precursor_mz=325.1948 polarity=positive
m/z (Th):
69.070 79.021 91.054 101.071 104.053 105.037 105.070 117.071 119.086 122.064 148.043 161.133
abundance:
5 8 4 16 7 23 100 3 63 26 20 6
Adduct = [M+H]+
Candidate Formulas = C25H24 (-0.9 ppm), C17H28N2O2S (+1.2 ppm), C14H30Cl2N4 (+8.5 ppm); 26 CHNOPSFCl formulas within 10 ppm
Formula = C17H28N2O2S
Fragments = 122.064 C4H12NOS+, 105.070 C8H9+, 105.037 C4H9OS+
Diagnostic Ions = 91.054 = benzyl/tropylium
Smiles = Cc1cccc(C(NC(=O)NC(C)CS(C)=O)C(C)(C)C)c1
Instrument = Bruker timsTOF Pro 2
Collision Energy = 40 eV
Ccs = 178.5
